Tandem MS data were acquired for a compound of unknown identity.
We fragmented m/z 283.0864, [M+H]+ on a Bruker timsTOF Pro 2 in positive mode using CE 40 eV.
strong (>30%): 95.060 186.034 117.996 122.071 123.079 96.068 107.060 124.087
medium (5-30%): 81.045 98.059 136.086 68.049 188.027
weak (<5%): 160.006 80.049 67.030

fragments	186.034 C6H8N3O2S+, 124.087 C6H10N3+, 122.071 C6H8N3+, 117.996 C3H4NO2S+, 107.060 C6H7N2+, 98.059 C5H8NO+, 95.060 C5H7N2+, 68.049 C4H6N+
formula	C11H14N4O3S
rdbe	7
groups	aniline nitrogen; sulfonamide; pyrimidine
smiles	Cc1cc(C)nc(NS(=O)(=O)c2c(C)noc2C)n1
name	N-(4,6-dimethylpyrimidin-2-yl)-3,5-dimethyl-1,2-oxazole-4-sulfonamide
